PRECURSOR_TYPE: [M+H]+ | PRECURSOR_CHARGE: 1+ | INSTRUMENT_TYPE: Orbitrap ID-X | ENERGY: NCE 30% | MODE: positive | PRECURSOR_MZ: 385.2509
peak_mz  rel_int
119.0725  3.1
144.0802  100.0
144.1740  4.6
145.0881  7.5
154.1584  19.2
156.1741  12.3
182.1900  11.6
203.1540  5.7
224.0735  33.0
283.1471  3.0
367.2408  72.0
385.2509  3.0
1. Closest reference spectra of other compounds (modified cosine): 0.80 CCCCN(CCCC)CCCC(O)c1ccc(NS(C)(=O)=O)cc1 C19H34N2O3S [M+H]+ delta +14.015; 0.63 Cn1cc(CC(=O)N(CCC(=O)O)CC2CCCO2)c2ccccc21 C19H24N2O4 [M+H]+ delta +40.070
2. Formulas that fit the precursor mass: C22H37ClO3 (+1.3 ppm), C20H36N2O3S (-2.7 ppm), C17H38Cl2N4O (+3.5 ppm); 23 CHNOPSFCl formulas within 5 ppm
3. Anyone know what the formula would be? C20H36N2O3S
4. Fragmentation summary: 367.2408 C20H35N2O2S+; 224.0735 C11H14NO2S+; 203.1540 C13H19N2+; 182.1900 C12H24N+; 156.1741 C10H22N+; 154.1584 C10H20N+; 145.0881 C10H11N+; 144.0802 C10H10N+
5. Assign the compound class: Benzenoids > Benzene and substituted derivatives > Phenylbutylamines
6. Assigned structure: CCCCCCCN(CC)CCCC(O)c1ccc(NS(C)(=O)=O)cc1
7. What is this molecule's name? Ibutilide
